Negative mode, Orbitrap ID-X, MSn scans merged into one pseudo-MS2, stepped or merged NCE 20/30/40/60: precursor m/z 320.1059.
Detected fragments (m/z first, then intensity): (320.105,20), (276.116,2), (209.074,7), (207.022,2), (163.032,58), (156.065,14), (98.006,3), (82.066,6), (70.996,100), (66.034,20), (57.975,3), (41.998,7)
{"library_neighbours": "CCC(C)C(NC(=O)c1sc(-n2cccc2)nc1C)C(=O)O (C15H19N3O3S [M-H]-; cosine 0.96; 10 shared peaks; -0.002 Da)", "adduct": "[M-H]-", "candidate_formulas": "C9H20N7O2PS (-1.6 ppm), C18H15F4N (-2.8 ppm), C12H23ClF3NOS (-2.9 ppm), C15H19N3O3S (-4.8 ppm), C10H17ClFN7O2 (+4.8 ppm); 27 CHNOPSFCl formulas within 5 ppm", "formula": "C15H19N3O3S", "rdbe": "8", "smiles": "Cc1nc(-n2cccc2)sc1C(=O)NC(CC(C)C)C(=O)O", "name": "EiM08-09945"}
